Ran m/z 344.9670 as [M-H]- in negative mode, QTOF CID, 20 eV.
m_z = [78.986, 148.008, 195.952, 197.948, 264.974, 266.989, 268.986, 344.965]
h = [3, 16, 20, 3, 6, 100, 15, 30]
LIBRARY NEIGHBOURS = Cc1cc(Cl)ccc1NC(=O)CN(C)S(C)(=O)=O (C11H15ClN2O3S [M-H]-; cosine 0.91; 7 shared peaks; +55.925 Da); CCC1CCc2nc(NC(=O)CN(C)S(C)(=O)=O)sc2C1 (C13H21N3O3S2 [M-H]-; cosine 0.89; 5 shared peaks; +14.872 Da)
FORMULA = C10H11BrN4O3S
FRAGMENTS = 266.989 C9H8BrN4O-; 264.974 C9H6BrN4O-; 195.952 C6H3BrN3-; 148.008 C4H6NO3S-
GROUPS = amide; nitrile; sulfonamide; pyridine; aryl bromide
SMILES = CN(CC(=O)Nc1ccc(Br)c(C#N)n1)S(C)(=O)=O
